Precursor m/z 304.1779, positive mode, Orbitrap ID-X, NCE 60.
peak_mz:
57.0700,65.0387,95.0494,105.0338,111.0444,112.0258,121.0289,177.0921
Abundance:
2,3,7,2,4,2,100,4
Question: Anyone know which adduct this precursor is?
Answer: [M+H]+
Question: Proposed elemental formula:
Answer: C15H21N5O2
Question: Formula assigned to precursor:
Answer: C15H22N5O2+
Question: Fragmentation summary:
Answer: 177.0921 C11H13O2+, 121.0289 C7H5O2+, 95.0494 C6H7O+
Question: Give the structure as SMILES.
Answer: CCCCOc1ccc(C(=O)Nc2nnn(CCC)n2)cc1
